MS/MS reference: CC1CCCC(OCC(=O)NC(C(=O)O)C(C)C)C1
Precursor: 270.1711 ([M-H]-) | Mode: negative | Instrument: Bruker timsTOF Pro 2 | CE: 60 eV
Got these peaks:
          Product m/z    relative abundance            Annotation
=================================================================
              109.065                   100                C7H9O-
              111.081                    72               C7H11O-
              116.073                    36             C5H10NO2-
               95.050                    22                C6H7O-
